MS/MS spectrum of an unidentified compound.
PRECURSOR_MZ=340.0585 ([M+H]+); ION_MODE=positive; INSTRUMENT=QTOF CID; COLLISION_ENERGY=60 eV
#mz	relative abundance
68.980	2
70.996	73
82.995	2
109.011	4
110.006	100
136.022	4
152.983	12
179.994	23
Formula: C17H13N3OS2
Smiles: Cc1ccc2ncn(Cc3csc(-c4ccsc4)n3)c(=O)c2c1
